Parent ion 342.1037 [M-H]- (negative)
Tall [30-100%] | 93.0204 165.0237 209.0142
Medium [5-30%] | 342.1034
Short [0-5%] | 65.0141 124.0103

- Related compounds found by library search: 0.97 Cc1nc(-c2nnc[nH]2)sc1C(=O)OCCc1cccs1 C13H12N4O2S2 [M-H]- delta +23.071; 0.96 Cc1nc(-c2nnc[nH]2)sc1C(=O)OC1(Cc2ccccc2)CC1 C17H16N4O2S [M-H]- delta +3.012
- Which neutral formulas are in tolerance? C16H17N5O2S (+2.0 ppm), C12H17N5O7 (-5.3 ppm), C13H13N9O3 (-9.2 ppm); 72 CHNOPSFCl formulas within 10 ppm
- Formula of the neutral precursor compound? C16H17N5O2S
- Which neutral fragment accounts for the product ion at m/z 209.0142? C9H11N
- RDB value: 11
- Structure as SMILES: c1(C)nc(-c2nnc[nH]2)sc1C(=O)OCCCc1cccc(C)n1
- Instrument: Bruker timsTOF Pro 2
- Energy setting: 40 eV
- Collision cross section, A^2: 182.2
